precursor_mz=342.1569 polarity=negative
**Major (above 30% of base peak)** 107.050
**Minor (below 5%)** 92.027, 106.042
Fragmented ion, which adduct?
[M-H]-
Possible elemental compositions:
C17H21N5O3 (-0.8 ppm), C11H27Cl2N7O (-3.6 ppm), C16H26ClN3O3 (-6.1 ppm), C12H27F2N5S2 (-10.0 ppm); 41 CHNOPSFCl formulas within 10 ppm
So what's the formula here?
C17H21N5O3
Rings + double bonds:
10
Chemotaxonomic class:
Imidazopyrimidines
Deduced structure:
n1(C)c(=O)c2c(nc(NCCOc3cccc(C)c3)n2C)n(C)c1=O
Instrument:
Bruker timsTOF Pro 2
CE:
60 eV
Collision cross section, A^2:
195.7
